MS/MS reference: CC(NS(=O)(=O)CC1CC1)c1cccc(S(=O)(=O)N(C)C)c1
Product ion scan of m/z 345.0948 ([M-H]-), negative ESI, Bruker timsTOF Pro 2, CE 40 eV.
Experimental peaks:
pic 63.9630 intensité 0.253
pic 64.9706 intensité 0.108
pic 77.9651 intensité 0.050
pic 77.9782 intensité 0.102
pic 102.0351 intensité 0.086
pic 104.9896 intensité 0.204
pic 108.0125 intensité 1.000
pic 119.0168 intensité 0.981
pic 134.0275 intensité 0.095
pic 160.0435 intensité 0.733
pic 165.9973 intensité 0.221
pic 168.0129 intensité 0.049
pic 182.0276 intensité 0.064
pic 184.0438 intensité 0.140
pic 211.0545 intensité 0.214
pic 222.0598 intensité 0.441
pic 237.0831 intensité 0.397
pic 275.0165 intensité 0.126
pic 286.0223 intensité 0.349
pic 345.0963 intensité 0.217
CCS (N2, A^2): 177.7
